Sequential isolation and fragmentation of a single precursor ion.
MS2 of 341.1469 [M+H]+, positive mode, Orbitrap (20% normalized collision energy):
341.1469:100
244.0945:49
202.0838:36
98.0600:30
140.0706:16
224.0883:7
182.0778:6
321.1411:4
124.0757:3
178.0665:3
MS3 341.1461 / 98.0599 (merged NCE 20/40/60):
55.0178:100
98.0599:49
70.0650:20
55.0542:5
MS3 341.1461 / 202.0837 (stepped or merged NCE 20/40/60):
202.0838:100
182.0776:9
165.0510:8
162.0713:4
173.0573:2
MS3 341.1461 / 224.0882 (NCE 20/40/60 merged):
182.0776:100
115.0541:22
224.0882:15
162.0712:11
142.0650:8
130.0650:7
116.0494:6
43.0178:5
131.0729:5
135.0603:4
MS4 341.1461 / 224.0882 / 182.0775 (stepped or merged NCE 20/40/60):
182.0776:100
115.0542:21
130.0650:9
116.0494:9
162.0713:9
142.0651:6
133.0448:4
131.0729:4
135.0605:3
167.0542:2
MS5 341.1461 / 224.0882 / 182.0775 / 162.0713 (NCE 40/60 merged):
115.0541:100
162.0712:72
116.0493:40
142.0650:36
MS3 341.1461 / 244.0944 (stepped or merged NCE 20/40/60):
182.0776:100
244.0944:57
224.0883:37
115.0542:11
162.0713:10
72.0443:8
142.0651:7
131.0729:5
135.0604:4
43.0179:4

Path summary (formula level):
C17H20F3N2O2+, minus C12H12F3NO gives C5H8NO+
C17H20F3N2O2+, minus C7H9NO2 gives C10H11F3N+
C17H20F3N2O2+, minus C5H8FNO gives C12H12F2NO+, minus C2H2O gives C10H10F2N+, minus FH gives C10H9FN+
C17H20F3N2O2+, minus C5H7NO gives C12H13F3NO+
1. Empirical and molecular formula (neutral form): C17H19F3N2O2
2. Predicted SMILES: O=C1CCCC(CC(=O)N2CCc3cccc(C(F)(F)F)c3C2)N1
